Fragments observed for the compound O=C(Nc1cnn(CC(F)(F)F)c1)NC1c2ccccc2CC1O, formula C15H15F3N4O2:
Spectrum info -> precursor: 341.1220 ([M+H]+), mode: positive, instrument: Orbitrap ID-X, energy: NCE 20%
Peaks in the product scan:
133.0649, 470 <C9H9O+>; 192.0380, 54 <C6H5F3N3O+>; 209.0648, 999 <C6H8F3N4O+>
